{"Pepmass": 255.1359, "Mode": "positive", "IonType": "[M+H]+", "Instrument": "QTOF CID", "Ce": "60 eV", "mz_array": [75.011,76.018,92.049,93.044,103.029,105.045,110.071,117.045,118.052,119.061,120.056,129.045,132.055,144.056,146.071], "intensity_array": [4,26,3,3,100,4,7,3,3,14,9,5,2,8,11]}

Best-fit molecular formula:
C13H14N6
Can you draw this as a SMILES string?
CCc1nnc2n1CCN(c1ccc(C#N)cn1)C2
